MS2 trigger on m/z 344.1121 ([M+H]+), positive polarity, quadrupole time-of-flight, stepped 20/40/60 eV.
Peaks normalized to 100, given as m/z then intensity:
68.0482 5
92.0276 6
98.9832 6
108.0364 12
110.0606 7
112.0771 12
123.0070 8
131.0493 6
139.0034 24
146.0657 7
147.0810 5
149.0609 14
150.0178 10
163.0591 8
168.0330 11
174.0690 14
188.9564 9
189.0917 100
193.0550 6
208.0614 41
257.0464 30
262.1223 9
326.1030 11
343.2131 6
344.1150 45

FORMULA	C18H17NO6
NEUTRAL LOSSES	H2O (water) to 326.1030
SMILES	O1CCOc2c1cccc2C1CCCN1C(=O)c1cc(C(=O)O)co1
